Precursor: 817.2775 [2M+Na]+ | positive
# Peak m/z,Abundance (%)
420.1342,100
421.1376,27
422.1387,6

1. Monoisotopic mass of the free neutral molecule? 397.1438
2. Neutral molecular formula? C21H20FN3O4
3. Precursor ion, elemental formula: C42H40F2N6NaO8+
4. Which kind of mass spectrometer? Bruker timsTOF Pro 2
5. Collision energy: 40 eV
6. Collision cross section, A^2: 262.6
